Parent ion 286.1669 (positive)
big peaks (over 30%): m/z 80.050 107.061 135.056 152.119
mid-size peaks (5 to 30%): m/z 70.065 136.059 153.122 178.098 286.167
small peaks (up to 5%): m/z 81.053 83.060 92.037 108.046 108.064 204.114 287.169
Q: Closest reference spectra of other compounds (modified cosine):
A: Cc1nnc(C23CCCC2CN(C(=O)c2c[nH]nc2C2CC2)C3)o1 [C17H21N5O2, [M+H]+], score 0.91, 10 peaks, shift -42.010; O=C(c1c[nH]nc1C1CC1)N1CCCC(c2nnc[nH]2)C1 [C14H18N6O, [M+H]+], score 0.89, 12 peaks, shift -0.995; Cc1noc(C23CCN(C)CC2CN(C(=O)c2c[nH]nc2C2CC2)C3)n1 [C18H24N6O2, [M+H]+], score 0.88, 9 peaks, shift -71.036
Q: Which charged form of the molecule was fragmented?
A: [M+H]+
Q: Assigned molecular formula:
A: C15H19N5O
Q: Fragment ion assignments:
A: 152.119 C8H14N3+; 135.056 C7H7N2O+; 107.061 C6H7N2+; 80.050 C5H6N+; 70.065 C4H8N+
Q: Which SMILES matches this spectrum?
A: Cc1cnn(C2CCN(C(=O)c3c[nH]nc3C3CC3)C2)c1
Q: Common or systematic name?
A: 1-[1-(3-cyclopropyl-1H-pyrazole-4-carbonyl)pyrrolidin-3-yl]-4-methyl-1H-pyrazole
Q: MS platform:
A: Bruker timsTOF Pro 2
Q: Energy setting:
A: 20/40/60 eV combined
Q: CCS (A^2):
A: 166.3
